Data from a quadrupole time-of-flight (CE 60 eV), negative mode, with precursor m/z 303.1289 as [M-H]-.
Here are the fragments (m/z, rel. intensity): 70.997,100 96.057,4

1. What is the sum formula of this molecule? C15H20N4OS
2. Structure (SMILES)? N(C(=O)Cc1csc(CC)n1)c1c(C)cnn1CC1CC1
